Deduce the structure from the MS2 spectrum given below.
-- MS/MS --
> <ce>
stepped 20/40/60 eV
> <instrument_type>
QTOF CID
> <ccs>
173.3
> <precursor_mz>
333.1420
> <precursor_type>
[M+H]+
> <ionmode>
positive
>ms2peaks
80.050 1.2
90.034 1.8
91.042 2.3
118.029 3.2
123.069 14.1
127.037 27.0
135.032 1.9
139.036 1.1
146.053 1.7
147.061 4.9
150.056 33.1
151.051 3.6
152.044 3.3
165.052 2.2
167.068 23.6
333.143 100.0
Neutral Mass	332.1336
Formula	C18H18F2N2O2
Smiles	COc1ccc(CC(=O)N2CCCC2c2ccc(F)c(F)c2)nc1
Name	1-[2-(3,4-difluorophenyl)pyrrolidin-1-yl]-2-(5-methoxypyridin-2-yl)ethan-1-one
